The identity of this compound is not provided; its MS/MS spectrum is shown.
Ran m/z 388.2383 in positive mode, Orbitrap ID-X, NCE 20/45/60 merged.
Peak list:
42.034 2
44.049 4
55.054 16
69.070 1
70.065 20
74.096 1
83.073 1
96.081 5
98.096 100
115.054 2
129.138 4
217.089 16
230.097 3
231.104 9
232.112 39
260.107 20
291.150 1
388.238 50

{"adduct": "[M+H]+", "formula": "C25H29N3O", "smiles": "Cc1nc2ccccc2c(-c2ccccc2)c1CC(=O)N(C)C1CCN(C)CC1"}
